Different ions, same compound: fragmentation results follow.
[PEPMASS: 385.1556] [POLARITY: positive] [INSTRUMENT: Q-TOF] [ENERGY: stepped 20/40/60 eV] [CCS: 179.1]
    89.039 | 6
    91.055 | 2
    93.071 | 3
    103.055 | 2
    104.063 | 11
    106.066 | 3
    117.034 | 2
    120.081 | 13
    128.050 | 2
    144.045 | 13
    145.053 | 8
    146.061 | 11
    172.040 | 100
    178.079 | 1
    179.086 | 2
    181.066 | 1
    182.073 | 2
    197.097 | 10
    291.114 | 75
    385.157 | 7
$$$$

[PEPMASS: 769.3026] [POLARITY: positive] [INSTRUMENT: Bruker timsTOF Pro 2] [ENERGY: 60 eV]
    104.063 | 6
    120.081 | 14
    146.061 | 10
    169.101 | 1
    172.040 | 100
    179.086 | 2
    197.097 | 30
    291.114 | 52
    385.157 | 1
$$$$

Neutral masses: 384.1483 from 385.1556 as [M+H]+, 384.1477 from 769.3026 as [2M+H]+.
- What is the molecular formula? C24H20N2O3
- Major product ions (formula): from the [M+H]+ precursor, 291.114 C18H15N2O2+; 172.040 C10H6NO2+; 144.045 C9H6NO+; 120.081 C8H10N+; 104.063 C8H8+
- SMILES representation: O=C(NCc1ccc(COc2ccccc2)cc1)c1c[nH]c(=O)c2ccccc12
